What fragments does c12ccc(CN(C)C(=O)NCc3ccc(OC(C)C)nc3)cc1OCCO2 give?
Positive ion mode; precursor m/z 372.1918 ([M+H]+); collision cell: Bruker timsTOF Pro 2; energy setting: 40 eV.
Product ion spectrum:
Major (over 30%): [149.0607, 151.0512]
Moderate (5 to 30%): [133.0406]
Minor (up to 5%): [108.0450, 330.1448]
Ion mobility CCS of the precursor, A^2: 188.5
